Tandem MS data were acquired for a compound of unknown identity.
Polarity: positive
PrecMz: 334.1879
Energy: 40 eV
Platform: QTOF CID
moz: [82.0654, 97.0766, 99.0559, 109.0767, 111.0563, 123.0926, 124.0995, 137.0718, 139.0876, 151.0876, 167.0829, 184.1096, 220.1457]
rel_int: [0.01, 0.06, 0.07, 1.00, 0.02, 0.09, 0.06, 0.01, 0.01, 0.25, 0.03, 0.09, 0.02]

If [M+H]+ is correct, the neutral compound is 334.1879 - 1.0073 = 333.1806 Da.
Entry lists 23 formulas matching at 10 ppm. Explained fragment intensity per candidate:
C16H23N5O3 +1.6 ppm, 100%
C11H24ClN9O +4.2 ppm, 100%
C10H24N9O2P +4.7 ppm, 100%
Equal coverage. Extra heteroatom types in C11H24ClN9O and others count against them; C16H23N5O3 stands (+1.6 ppm, RDBE 8).
Annotated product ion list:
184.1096 C8H14N3O2+, loss of C8H10N2O
151.0876 C8H11N2O+, loss of C8H13N3O2
123.0926 C7H11N2+, loss of C9H13N3O3
109.0767 C6H9N2+, loss of C10H15N3O3
99.0559 C4H7N2O+, loss of C12H17N3O2
Give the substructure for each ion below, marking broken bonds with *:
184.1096 *NC1COCC1Oc1cnn(C)c1
151.0876 *C(=O)CCc1cnn(C)c1C
123.0926 *CCc1cnn(C)c1C
109.0767 *Cc1cnn(C)c1C
The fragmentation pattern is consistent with Cc1c(CCC(=O)NC2COCC2Oc2cnn(C)c2)cnn1C, formula C16H23N5O3.
